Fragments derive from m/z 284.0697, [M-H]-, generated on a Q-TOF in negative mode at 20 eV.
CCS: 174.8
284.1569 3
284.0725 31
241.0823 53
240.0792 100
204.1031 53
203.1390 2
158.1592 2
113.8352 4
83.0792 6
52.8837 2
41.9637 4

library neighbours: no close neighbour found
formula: C13H16ClNO4
neutral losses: CO2 (carbon dioxide) to 240.0792
smiles: C(CC)(OCC)C(=O)Nc1ccc(Cl)c(C(=O)O)c1
name: 2-chloro-5-(2-ethoxybutanamido)benzoic acid
